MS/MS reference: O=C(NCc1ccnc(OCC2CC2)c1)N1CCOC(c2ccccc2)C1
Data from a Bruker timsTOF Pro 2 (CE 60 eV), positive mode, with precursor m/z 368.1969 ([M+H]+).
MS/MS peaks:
large (over 30%) at m/z 151.051 [C7H7N2O2+]	119.075 [C8H9N+]	120.081 [C8H10N+]	91.055 [C7H7+]	103.055 [C8H7+]	118.066 [C8H8N+]	105.070 [C8H9+]	133.040 [C7H5N2O+].
Collision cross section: 196.6
